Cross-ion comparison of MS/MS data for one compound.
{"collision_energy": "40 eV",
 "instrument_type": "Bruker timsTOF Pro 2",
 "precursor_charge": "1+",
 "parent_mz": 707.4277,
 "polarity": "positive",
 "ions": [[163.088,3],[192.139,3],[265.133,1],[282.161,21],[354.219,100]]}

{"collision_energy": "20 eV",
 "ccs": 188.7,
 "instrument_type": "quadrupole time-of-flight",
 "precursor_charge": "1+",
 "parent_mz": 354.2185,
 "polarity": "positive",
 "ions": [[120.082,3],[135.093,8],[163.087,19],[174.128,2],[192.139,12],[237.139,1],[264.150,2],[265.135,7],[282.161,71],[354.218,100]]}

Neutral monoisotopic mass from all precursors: 353.2102 from 707.4277 as [2M+H]+, 353.2112 from 354.2185 as [M+H]+.
FORMULA	C21H27N3O2
FRAGMENTS	from the [M+H]+ precursor, 282.161 C17H20N3O+; 265.135 C17H17N2O+; 192.139 C12H18NO+; 163.087 C9H11N2O+; 135.093 C8H11N2+
NAME	1-(5,5-dimethyl-2-phenylmorpholin-4-yl)-2-(4,5,6,7-tetrahydro-1H-indazol-3-yl)ethan-1-one
SMILES	CC1(C)COC(c2ccccc2)CN1C(=O)Cc1n[nH]c2c1CCCC2
